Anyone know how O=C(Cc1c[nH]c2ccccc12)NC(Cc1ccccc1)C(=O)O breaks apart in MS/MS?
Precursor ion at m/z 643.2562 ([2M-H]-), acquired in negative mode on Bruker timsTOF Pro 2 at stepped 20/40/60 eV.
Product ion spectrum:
147.045:69[C9H7O2-] 164.072:599[C9H10NO2-] 173.071:22[C10H9N2O-] 321.125:999[C19H17N2O3-]
CCS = 237.7
